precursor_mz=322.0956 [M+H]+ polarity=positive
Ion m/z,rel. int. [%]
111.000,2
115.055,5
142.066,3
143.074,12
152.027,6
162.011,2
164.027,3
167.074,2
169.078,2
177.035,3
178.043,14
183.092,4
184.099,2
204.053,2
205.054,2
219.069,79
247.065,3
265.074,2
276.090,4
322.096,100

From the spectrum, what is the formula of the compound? C15H16ClN3O3. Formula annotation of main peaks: 276.090 C14H15ClN3O+, 219.069 C12H12ClN2+, 183.092 C12H11N2+. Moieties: carboxylic acid; amide; benzene ring; pyrazole; aryl chloride. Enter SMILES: Cc1nn(-c2ccc(Cl)cc2)c(C)c1CC(=O)NCC(=O)O. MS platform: Bruker timsTOF Pro 2. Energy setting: stepped 20/40/60 eV. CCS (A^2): 178.5.
